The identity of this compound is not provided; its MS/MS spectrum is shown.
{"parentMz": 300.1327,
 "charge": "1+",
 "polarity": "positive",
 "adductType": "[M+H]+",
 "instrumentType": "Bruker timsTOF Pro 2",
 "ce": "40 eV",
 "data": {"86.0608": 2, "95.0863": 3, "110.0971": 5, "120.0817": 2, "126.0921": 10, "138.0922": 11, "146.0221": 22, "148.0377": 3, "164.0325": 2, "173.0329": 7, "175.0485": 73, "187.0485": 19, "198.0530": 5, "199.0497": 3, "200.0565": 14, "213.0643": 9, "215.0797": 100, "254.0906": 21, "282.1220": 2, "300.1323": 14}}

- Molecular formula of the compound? C14H16F3N3O
- In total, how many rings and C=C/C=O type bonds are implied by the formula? 7
- Annotated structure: O=C1CCCN1C1CCN(c2cc(C(F)(F)F)ccn2)C1
- Name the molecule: 1'-[4-(trifluoromethyl)pyridin-2-yl]-[1,3'-bipyrrolidin]-2-one
